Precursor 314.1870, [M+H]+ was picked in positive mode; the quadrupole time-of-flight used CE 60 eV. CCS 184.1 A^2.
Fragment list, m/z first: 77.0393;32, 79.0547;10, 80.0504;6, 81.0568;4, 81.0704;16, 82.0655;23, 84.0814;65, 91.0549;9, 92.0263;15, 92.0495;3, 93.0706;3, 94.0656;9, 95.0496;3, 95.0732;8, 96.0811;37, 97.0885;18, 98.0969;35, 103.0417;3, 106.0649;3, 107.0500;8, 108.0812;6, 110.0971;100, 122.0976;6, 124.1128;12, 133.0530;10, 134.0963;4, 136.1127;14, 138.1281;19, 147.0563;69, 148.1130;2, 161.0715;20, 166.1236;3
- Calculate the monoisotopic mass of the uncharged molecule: 313.1790
- State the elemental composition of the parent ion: C18H24N3O2+
- Major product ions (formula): 147.0563 C8H7N2O+; 110.0971 C7H12N+; 84.0814 C5H10N+
- Looking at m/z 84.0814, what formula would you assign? C5H10N+
- From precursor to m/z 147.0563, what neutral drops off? C10H17NO
- Which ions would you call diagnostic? 84.0814 = tetrahydropyridinium (piperidine type); 77.0393 = phenyl
- Elemental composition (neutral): C18H23N3O2
- Does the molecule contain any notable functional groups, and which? methoxy; tertiary amine; benzene ring; piperidine; pyrrolidine
- What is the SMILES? C1(c2nc(-c3ccc(OC)cc3)no2)CCC2CC(C)CN2C1
